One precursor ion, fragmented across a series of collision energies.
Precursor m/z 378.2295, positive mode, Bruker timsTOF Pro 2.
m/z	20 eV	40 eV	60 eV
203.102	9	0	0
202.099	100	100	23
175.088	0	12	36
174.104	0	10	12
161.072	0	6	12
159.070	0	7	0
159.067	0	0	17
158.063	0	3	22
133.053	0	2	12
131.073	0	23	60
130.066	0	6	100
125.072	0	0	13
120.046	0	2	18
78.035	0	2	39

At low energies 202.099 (C11H12N3O+) dominates the spectrum; 130.066 (C9H8N+) does so at high energies.
1. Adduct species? [M+H]+
2. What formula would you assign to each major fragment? 202.099 C11H12N3O+, 175.088 C10H11N2O+, 174.104 C10H12N3+, 161.072 C9H9N2O+, 131.073 C9H9N+, 130.066 C9H8N+, 125.072 C6H9N2O+, 78.035 C5H4N+
3. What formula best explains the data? C22H27N5O
4. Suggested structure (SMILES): Cc1cccc(N2CCN(Cc3c(C)nn(C)c3Oc3cccnc3)CC2)c1
5. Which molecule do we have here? 1-{[1,3-dimethyl-5-(pyridin-3-yloxy)-1H-pyrazol-4-yl]methyl}-4-(3-methylphenyl)piperazine
